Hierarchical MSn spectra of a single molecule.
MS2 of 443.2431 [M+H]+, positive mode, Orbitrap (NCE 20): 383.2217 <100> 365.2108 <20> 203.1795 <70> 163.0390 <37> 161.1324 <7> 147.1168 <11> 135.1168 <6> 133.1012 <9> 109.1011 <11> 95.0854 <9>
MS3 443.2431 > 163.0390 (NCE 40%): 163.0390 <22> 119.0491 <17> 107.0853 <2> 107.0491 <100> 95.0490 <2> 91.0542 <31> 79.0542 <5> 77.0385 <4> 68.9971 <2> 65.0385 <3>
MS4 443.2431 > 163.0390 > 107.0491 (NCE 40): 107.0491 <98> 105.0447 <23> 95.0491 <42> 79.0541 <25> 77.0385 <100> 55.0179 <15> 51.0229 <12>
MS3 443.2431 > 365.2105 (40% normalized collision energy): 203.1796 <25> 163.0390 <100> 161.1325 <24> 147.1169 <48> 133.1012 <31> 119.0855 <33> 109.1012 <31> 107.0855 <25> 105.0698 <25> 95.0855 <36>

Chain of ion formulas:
C26H35O6+ -(C17H28O3)-> C9H7O3+ -(C2O2)-> C7H7O+
C26H35O6+ -(C2H6O3)-> C24H29O3+
Q: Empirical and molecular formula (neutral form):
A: C26H34O6
Q: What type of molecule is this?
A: Phenylpropanoids and polyketides > Coumarins and derivatives
Q: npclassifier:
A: Shikimates and Phenylpropanoids > Coumarins
Q: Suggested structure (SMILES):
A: CC(=O)OC1CCC2(C)C(COc3ccc4ccc(=O)oc4c3)C(C)(O)CCC2C1(C)C
Q: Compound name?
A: 3-O-Acetylepisamarcandin
